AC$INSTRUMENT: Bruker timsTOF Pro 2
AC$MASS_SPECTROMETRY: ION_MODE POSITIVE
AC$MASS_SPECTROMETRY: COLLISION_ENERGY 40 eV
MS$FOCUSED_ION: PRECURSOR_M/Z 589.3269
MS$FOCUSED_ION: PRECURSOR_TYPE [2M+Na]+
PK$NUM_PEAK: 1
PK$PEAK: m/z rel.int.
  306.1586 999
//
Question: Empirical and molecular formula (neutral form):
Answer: C17H21N3O
Question: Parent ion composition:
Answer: C34H42N6NaO2+
Question: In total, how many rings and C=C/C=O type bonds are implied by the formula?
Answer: 9
